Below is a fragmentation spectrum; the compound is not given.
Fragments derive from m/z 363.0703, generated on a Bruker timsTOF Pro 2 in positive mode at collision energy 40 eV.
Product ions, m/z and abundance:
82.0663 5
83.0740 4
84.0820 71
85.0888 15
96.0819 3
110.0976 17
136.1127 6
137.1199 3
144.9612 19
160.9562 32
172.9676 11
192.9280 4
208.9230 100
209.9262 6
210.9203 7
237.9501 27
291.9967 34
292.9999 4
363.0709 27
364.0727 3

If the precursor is [M+H]+, then M = 363.0703 - 1.0073 = 362.0630 Da.
Candidates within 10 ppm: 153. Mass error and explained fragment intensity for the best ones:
C10H17ClF2N4O4S +0.9 ppm, 65%
C9H17F2N4O5PS +1.4 ppm, 65%
C15H20Cl2N2O2S +2.1 ppm, 74%
Final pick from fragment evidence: C15H20Cl2N2O2S, at +2.1 ppm, RDBE 6.
Fragment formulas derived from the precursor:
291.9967 C11H12Cl2NO2S+, loss of pyrrolidine (C4H9N)
237.9501 C7H6Cl2NO2S+, loss of C8H15N
208.9230 C6H3Cl2O2S+, loss of C9H18N2
144.9612 C6H3Cl2+, loss of C9H18N2O2S
136.1127 C9H14N+, loss of C6H7Cl2NO2S
110.0976 C7H12N+, loss of C8H9Cl2NO2S
84.0820 C5H10N+, loss of C10H11Cl2NO2S
83.0740 C5H9N+, loss of C10H12Cl2NO2S
82.0663 C5H8N+, loss of C10H13Cl2NO2S
We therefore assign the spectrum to O=S(=O)(c1c(Cl)cccc1Cl)N1CCCC1CN1CCCC1, a compound of formula C15H20Cl2N2O2S.
